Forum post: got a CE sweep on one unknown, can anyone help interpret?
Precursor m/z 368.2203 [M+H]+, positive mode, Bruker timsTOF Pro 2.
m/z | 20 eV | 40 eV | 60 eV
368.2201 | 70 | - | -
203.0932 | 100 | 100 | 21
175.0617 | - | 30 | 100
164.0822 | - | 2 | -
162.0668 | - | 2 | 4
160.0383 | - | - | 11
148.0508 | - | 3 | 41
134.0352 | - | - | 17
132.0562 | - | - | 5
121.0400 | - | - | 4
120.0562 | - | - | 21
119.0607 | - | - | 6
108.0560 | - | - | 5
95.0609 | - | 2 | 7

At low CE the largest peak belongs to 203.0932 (C10H11N4O+); by high CE, 175.0617 (C8H7N4O+) is largest.
Formula: C19H25N7O
Name: 1-ethyl-1'-methyl-4-[4-(3-methyl-1H-pyrazol-4-yl)piperidine-1-carbonyl]-1H,1'H-3,4'-bipyrazole
Smiles: CCn1cc(C(=O)N2CCC(c3c[nH]nc3C)CC2)c(-c2cnn(C)c2)n1
